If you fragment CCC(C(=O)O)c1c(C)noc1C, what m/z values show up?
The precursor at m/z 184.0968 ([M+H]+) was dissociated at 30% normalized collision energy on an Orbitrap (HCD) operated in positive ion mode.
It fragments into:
{"moz": [42.034, 43.018, 53.038, 55.054, 68.049, 69.070, 72.044, 72.080, 79.054, 81.057, 81.070, 83.049, 96.080, 97.028, 97.064, 110.060, 114.091, 124.075, 138.091, 184.097],
 "I": [0.071, 0.734, 0.025, 0.032, 0.029, 0.051, 0.059, 0.207, 0.234, 0.040, 0.118, 0.027, 0.315, 0.023, 0.170, 0.060, 0.483, 0.145, 0.166, 1.000],
 "annotation": ["", "C2H3O+", "C4H5+", "C4H7+", "C4H6N+", "", "", "", "", "C5H7N+", "", "", "C6H10N+", "", "", "C6H8NO+", "", "C7H10NO+", "C8H12NO+", "C9H14NO3+"]}
